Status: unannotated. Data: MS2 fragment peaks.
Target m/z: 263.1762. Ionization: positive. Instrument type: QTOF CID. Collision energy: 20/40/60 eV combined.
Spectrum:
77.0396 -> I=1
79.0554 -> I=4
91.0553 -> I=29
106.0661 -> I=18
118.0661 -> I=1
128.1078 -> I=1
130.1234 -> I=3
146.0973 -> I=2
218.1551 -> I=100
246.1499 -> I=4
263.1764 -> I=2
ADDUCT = [M+H]+
NEUTRAL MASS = 262.1681
PRECURSOR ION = C15H23N2O2+
FRAGMENTS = 246.1499 C15H20NO2+; 218.1551 C14H20NO+; 106.0661 C7H8N+; 91.0553 C7H7+; 79.0554 C6H7+
FORMULA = C15H22N2O2
GROUPS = amide; primary amine; benzene ring; morpholine
SMILES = C1C(CC)OC(C)CN1C(=O)C(N)c1ccccc1
